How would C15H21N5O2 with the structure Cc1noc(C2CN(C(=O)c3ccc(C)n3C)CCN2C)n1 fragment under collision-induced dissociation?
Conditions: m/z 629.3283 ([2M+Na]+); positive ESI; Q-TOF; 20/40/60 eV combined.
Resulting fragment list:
mz,intensity,formula
122.061,13,C7H8NO+
220.144,3,C12H18N3O+
242.127,41,C12H17N3NaO+
326.159,100,C15H21N5NaO2+
CCS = 242.8
